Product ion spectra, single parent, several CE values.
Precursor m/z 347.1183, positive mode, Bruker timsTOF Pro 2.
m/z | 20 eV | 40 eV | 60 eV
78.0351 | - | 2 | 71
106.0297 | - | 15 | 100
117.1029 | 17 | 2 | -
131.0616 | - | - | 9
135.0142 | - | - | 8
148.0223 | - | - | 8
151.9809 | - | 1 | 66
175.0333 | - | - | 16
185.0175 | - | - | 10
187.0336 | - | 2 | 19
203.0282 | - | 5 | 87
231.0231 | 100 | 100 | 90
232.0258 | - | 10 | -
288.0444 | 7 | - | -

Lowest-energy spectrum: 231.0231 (C11H7N2O2S+) on top. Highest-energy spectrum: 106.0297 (C6H4NO+) on top.
Ion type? [M+H]+
Annotate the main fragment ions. 231.0231 C11H7N2O2S+, 203.0282 C10H7N2OS+, 187.0336 C10H7N2S+, 175.0333 C9H7N2S+, 151.9809 C6H2NO2S+, 117.1029 C5H13N2O+, 106.0297 C6H4NO+, 78.0351 C5H4N+
Which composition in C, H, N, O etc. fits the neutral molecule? C16H18N4O3S
2D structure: CCCNC(=O)CNC(=O)c1sccc1NC(=O)c1ccncc1
What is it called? N-(2-{[(propylcarbamoyl)methyl]carbamoyl}thiophen-3-yl)pyridine-4-carboxamide
